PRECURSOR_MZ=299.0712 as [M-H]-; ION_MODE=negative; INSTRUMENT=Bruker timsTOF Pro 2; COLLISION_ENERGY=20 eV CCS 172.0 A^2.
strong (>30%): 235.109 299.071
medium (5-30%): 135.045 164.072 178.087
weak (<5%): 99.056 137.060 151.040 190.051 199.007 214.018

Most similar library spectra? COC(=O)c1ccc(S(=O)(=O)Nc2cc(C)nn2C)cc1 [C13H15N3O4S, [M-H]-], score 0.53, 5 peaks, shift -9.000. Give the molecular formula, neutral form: C12H16N2O5S. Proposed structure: CCNC(=O)CNS(=O)(=O)c1ccc(C(=O)OC)cc1. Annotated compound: methyl 4-{[(ethylcarbamoyl)methyl]sulfamoyl}benzoate.
